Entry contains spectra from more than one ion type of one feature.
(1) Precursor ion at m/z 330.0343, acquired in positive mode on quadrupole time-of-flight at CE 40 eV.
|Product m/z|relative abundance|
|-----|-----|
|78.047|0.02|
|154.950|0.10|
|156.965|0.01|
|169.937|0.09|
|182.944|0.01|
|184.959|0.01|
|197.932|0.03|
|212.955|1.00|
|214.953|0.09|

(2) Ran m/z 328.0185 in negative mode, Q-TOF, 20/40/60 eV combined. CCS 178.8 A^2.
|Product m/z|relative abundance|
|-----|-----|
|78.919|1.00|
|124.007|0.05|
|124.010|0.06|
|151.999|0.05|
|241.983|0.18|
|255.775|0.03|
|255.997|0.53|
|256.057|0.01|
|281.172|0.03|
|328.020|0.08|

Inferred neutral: 329.0270 from 330.0343 as [M+H]+, 329.0258 from 328.0185 as [M-H]-
Q: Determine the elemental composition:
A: C13H16BrNO4
Q: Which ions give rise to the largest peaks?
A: from the [M+H]+ precursor, 212.955 C8H6BrO2+; 197.932 C7H3BrO2+; 169.937 C6H3BrO+; 154.950 C6H4Br+
Q: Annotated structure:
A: CCN(CCC(=O)O)C(=O)c1ccc(Br)cc1OC
